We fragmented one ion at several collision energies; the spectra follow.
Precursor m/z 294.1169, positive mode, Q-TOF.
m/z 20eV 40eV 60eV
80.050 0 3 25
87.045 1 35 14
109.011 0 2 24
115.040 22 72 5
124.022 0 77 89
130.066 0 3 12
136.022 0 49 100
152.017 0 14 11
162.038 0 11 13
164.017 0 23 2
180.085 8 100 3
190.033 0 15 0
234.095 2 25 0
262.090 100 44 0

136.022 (C7H6NS+) becomes the base peak at high energy, while 262.090 (C14H16NO2S+) holds that role at low energy.
The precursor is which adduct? [M+H]+
Interpreted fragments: 262.090 C14H16NO2S+; 234.095 C13H16NOS+; 190.033 C10H8NOS+; 180.085 C10H14NS+; 164.017 C8H6NOS+; 162.038 C9H8NS+; 152.017 C7H6NOS+; 136.022 C7H6NS+
Give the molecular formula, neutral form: C15H19NO3S
Canonical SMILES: COC(=O)CCC(=O)N1CC(C)CSc2ccccc21
Q: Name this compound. methyl 4-(3-methyl-2,3,4,5-tetrahydro-1,5-benzothiazepin-5-yl)-4-oxobutanoate
